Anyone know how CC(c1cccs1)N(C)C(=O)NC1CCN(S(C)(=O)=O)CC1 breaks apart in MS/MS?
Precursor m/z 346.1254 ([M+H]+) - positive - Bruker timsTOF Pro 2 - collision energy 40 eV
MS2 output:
# mass/charge	intensity
67.0547	2.3
77.0390	4.3
84.0813	4.1
108.0126	2.5
111.0270	100.0
113.0228	5.7
162.0591	12.4
Collision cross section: 173.6
